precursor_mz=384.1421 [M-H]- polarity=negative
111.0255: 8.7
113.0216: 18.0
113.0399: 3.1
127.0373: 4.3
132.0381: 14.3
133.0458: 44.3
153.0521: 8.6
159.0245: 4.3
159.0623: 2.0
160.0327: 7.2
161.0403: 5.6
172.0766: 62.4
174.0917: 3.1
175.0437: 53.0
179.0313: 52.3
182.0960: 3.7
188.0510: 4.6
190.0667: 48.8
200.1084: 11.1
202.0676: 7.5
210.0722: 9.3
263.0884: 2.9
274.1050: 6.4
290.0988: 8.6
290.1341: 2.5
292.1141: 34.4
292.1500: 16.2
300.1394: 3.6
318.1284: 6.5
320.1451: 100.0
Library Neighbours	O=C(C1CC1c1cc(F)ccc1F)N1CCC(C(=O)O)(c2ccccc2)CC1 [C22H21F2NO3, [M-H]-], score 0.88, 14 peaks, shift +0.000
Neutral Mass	385.1489
Candidate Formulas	C22H21F2NO3 (+1.1 ppm), C15H26F3N3OS2 (+6.3 ppm), C15H26F2NO6P (+7.3 ppm); 93 CHNOPSFCl formulas within 10 ppm
Formula	C22H21F2NO3
Fragments	320.1451 C21H19FNO-; 292.1500 C20H19FN-; 292.1141 C19H15FNO-; 179.0313 C10H5F2O-; 175.0437 C10H6FNO-; 172.0766 C11H10NO-; 133.0458 C9H6F-; 113.0216 C6H3F2-
Smiles	C1(C(=O)N2CCC(C(=O)O)(c3ccccc3)CC2)CC1c1cccc(F)c1F
Instrument	Bruker timsTOF Pro 2
Collision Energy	40 eV
Ccs	210.3
